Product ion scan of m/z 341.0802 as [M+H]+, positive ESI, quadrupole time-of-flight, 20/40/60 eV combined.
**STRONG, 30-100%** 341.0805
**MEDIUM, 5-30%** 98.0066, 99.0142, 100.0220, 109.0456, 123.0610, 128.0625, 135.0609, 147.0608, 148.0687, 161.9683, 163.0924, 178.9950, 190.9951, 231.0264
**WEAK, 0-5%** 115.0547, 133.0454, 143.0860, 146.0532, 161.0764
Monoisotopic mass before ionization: 340.0715. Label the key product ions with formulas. 163.0924 C11H12F+, 161.9683 C4H4NO2S2+, 123.0610 C8H8F+. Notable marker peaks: 109.0456 = fluorobenzyl. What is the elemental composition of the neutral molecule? C15H17FN2O2S2. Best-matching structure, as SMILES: Cc1ncc(S(=O)(=O)N2CCCC2c2ccc(F)cc2C)s1.
